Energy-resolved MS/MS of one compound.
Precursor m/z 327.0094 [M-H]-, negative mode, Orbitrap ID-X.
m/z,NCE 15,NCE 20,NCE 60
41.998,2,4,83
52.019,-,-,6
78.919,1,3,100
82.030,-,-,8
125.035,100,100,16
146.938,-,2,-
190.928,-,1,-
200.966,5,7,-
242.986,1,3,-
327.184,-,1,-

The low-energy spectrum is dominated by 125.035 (C5H5N2O2-), the high-energy spectrum by 78.919 (Br-).
Question: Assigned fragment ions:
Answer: 125.035 C5H5N2O2-; 78.919 Br-; 41.998 CNO-
Question: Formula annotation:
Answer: C11H13BrN4O3
Question: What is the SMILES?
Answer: Cn1cc(Br)cc(NC(=O)NC2(C(N)=O)CC2)c1=O
